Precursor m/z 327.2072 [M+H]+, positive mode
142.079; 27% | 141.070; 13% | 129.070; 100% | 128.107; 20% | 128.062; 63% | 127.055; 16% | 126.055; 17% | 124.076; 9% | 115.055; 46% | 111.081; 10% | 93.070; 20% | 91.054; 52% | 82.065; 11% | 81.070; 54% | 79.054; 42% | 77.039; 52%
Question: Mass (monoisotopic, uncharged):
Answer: 326.1994
Question: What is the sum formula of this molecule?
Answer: C20H26N2O2
Question: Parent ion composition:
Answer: C20H27N2O2+
Question: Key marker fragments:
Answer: 91.054 = benzyl/tropylium; 77.039 = phenyl
Question: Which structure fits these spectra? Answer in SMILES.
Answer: O=C(NCC1CC12CCc1ccccc12)N1CCC2(CCOC2)C1
Question: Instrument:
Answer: Bruker timsTOF Pro 2
Question: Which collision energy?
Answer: 60 eV
Question: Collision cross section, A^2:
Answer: 174.2
